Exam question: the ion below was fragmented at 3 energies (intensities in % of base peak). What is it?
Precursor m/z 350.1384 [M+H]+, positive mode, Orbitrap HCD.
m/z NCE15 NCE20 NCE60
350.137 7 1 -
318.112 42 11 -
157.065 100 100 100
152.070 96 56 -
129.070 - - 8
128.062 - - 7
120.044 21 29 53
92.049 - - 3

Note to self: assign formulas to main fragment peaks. 318.112 C20H16NO3+; 157.065 C11H9O+; 152.070 C8H10NO2+; 120.044 C7H6NO+
Neutral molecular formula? C21H19NO4
Top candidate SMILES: c1cccc(C(=O)OC)c1NC(=O)CCc1ccc(-c2ccccc2)o1
